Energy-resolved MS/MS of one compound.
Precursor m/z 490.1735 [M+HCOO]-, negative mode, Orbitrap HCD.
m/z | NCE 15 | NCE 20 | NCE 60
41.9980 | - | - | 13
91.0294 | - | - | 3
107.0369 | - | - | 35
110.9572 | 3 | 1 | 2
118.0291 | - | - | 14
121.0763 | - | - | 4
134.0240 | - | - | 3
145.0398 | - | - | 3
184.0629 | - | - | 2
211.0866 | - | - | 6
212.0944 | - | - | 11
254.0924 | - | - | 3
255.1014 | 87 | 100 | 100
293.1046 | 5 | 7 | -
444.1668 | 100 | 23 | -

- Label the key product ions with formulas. 444.1668 C24H22N5O4-; 41.9980 CNO-
- Composition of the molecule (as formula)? C24H23N5O4
- Give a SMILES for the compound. COc1ccc(-c2nnc(COc3ccc(NC(=O)c4n[nH]c5c4CCCC5)cc3)o2)cc1
